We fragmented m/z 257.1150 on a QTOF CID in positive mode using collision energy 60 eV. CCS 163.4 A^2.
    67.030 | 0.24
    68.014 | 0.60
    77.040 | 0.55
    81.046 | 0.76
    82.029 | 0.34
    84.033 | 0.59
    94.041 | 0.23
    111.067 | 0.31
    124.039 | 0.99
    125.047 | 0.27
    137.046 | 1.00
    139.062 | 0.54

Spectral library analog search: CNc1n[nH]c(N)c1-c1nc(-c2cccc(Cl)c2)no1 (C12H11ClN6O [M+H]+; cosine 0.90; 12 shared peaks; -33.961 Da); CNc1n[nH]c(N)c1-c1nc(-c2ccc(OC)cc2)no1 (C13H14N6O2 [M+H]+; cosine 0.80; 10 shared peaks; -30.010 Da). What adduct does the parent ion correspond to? [M+H]+. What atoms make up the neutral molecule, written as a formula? C12H12N6O. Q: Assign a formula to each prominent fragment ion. 111.067 C4H7N4+; 94.041 C4H4N3+; 81.046 C4H5N2+; 77.040 C6H5+; 67.030 C3H3N2+. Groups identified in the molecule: benzene ring; pyrazole. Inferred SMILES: c1cccc(-c2noc(-c3c(NC)n[nH]c3N)n2)c1.
